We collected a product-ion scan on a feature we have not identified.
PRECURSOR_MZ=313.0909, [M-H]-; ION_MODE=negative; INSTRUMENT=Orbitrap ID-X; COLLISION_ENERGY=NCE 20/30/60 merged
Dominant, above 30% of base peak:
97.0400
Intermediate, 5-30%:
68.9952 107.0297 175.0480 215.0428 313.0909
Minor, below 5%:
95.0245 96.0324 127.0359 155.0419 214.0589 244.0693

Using [M-H]-, the arithmetic 313.0909 + 1.0073 gives 314.0982 Da for M.
At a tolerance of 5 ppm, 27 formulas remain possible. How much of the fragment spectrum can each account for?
C11H10N10O2 -2.0 ppm, 92%
C13H13F3N4O2 -2.8 ppm, 100%
C8H16F2N6O3S +2.9 ppm, 97%
C14H17F2N2O2P -4.4 ppm, 97%
The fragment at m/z 68.9952 argues against C8H16F2N6O3S, since only C13H13F3N4O2 gives a fit, namely CF3-.
Consensus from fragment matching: C13H13F3N4O2 (-2.8 ppm error, RDBE 8).
Working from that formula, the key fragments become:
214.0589 C9H7F3N3-, loss of C4H5NO2
175.0480 C7H6F3N2-, loss of C6H6N2O2
97.0400 C4H5N2O-, loss of C9H7F3N2O
68.9952 CF3-, loss of C12H12N4O2
The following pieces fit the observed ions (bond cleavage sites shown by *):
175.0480 *n1nc(C(F)(F)F)cc1C1CC1
97.0400 *Nc1cc(C)on1
68.9952 *C(F)(F)F
The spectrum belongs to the C13H13F3N4O2 compound Cc1cc(NC(=O)Cn2nc(C(F)(F)F)cc2C2CC2)no1.
Remember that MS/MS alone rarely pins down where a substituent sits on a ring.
